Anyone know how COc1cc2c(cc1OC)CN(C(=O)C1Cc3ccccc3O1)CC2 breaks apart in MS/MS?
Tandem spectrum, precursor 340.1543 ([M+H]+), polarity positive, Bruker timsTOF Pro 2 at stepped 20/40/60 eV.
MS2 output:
340.1543 = 100 = C20H22NO4+
194.1178 = 49 = C11H16NO2+
91.0553 = 49 = C7H7+
119.0498 = 29 = C8H7O+
165.0916 = 28 = C10H13O2+
179.1073 = 13 = C11H15O2+
177.0918 = 12 = C11H13O2+
192.1028 = 10 = C11H14NO2+
220.0972 = 10 = C12H14NO3+
150.0681 = 9 = C9H10O2+
205.0740 = 8 = C11H11NO3+
146.0729 = 7 = C10H10O+
189.0790 = 6 = C11H11NO2+
147.0690 = 5 = C9H9NO+
176.0707 = 5 = C10H10NO2+
147.0449 = 5 = C9H7O2+
